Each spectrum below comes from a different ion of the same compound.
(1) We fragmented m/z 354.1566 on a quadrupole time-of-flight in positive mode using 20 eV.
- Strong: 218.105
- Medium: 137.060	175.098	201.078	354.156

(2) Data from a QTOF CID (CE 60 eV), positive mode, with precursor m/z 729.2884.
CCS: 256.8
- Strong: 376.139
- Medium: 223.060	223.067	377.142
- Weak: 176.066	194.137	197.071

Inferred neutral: 353.1493 from 354.1566 as [M+H]+; 353.1496 from 729.2884 as [2M+Na]+
Formula: C18H19N5O3
Fragments: from the [M+H]+ precursor, 218.105 C10H12N5O+, 201.078 C10H9N4O+, 175.098 C9H11N4+, 137.060 C8H9O2+
Smiles: O=C(Nc1ccn(Cc2ccccn2)n1)NC(CO)c1cccc(O)c1
Name: 1-[2-hydroxy-1-(3-hydroxyphenyl)ethyl]-3-{1-[(pyridin-2-yl)methyl]-1H-pyrazol-3-yl}urea
